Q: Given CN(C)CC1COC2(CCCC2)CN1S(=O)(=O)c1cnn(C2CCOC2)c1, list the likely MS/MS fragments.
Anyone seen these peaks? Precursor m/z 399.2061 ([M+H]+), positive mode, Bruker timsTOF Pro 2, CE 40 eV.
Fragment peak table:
-----
79.0549(0.07)
81.0706(0.44)
102.0919(0.16)
110.0969(0.05)
130.9913(0.05)
139.0994(0.05)
140.1074(0.87)
153.1152(0.15)
201.0332(1.00)
230.0601(0.12)
244.0755(0.06)
245.0599(0.08)
274.0864(0.08)
319.1443(0.15)
354.1494(0.06)
399.2068(0.32)
-----
